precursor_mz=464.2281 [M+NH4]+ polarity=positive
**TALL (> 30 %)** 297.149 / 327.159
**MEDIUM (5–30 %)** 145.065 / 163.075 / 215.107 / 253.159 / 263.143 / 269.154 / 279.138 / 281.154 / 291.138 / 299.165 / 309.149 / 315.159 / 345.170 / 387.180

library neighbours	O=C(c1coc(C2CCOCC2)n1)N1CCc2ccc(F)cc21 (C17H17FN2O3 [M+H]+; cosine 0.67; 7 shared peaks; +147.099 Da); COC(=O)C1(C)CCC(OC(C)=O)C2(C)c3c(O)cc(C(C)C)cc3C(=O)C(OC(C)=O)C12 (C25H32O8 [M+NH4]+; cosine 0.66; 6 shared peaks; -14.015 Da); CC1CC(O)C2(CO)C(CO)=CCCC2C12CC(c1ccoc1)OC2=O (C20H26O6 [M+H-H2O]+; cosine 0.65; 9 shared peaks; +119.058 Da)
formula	C24H30O8
fragments	327.159 C20H23O4+; 309.149 C20H21O3+; 297.149 C19H21O3+
np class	Terpenoids > Diterpenoids > Colensane and Clerodane diterpenoids
smiles	CC(=O)OCC12C(=O)CC(C)C3(CC(c4ccoc4)OC3OC(C)=O)C1CCCC21CO1
name	Gnaphalidin
instrument	Orbitrap ID-X
collision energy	NCE 20%
